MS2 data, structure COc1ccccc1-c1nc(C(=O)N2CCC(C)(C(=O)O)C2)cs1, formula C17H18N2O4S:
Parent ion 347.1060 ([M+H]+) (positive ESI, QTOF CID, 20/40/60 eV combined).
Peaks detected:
below 5%: 104.050 [C7H6N+]	116.050	119.050	163.022
5-30%: 91.055 [C7H7+]	133.053	137.006	146.061	175.010 [C9H5NOS+]	190.033 [C10H8NOS+]	203.004 [C10H5NO2S+]	236.038	301.101 [C16H17N2O2S+]
above 30% of base peak: 218.028 [C11H8NO2S+]	347.107 [C17H19N2O4S+]
Ion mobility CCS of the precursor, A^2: 180.1
